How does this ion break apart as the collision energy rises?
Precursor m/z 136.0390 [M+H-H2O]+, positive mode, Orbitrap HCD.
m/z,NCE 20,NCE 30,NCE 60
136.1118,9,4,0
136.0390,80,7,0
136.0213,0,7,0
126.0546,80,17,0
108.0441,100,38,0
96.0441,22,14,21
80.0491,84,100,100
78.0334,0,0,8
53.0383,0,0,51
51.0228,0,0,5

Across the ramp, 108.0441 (C6H6NO+) is the base peak at the low end and 80.0491 (C5H6N+) at the high end.
Interpreted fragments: 108.0441 C6H6NO+; 96.0441 C5H6NO+; 80.0491 C5H6N+. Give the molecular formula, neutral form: C7H7NO3. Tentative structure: O=C(O)Cn1ccccc1=O.
